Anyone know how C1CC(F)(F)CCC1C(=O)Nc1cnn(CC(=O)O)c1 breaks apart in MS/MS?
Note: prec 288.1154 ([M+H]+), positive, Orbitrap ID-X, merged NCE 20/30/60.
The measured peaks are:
HIGH [over 30%]: 288.1156 [C12H16F2N3O3+], 268.1091 [C12H15FN3O3+], 222.1036 [C11H13FN3O+], 99.0602 [C6H8F+], 79.0539 [C6H7+]. MID [5 to 30%]: 248.1028 [C12H14N3O3+], 242.1098 [C11H14F2N3O+], 150.0662 [C7H8N3O+], 96.0554 [C4H6N3+], 69.0444 [C3H5N2+]. LOW [up to 5%]: 142.0609 [C5H8N3O2+], 95.0489 [C6H7O+].
